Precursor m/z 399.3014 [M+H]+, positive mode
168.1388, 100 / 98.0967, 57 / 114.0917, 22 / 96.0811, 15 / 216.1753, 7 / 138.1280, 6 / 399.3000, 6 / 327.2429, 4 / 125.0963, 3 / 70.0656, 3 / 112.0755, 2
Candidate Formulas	C22H39FN2O3 (-0.9 ppm), C25H38N2O2 (+2.0 ppm), C20H39ClN6 (+4.1 ppm), C30H38 (-8.1 ppm); 24 CHNOPSFCl formulas within 10 ppm
Formula	C25H38N2O2
Fragments	216.1753 C15H22N+; 168.1388 C10H18NO+; 114.0917 C6H12NO+; 98.0967 C6H12N+; 96.0811 C6H10N+
Rdbe	8
Groups	amide, tertiary amine, benzene ring, piperidine
Smiles	Cc1ccc(CCC2CCN(C(=O)CN3CCC(OC4CCC4)CC3)CC2)cc1
Instrument	Bruker timsTOF Pro 2
Collision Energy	40 eV
Ccs	218.7
